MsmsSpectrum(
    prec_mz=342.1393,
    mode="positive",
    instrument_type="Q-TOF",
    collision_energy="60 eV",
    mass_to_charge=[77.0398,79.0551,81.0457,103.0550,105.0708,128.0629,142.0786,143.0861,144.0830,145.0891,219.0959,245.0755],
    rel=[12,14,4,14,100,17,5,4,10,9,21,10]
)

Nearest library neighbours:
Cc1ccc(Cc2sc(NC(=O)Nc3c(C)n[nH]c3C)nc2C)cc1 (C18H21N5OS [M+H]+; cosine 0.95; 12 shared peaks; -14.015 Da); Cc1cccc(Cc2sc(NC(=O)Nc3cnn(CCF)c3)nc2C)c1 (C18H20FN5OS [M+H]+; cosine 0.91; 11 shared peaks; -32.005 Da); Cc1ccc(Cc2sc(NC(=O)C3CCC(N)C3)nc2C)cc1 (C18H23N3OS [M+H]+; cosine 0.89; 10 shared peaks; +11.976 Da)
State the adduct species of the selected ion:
[M+H]+
Molecular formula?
C17H19N5OS
Identify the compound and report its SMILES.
Cc1ccc(Cc2sc(NC(=O)Nc3c[nH]nc3C)nc2C)cc1
